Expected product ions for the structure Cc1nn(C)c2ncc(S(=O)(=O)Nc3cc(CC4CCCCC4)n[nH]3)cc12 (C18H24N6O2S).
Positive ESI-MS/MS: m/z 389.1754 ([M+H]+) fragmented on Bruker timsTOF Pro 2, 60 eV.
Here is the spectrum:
66.0342 114
96.0560 999
97.0637 752
119.0607 119
146.0721 530
147.0793 271
148.0870 267
200.0936 166
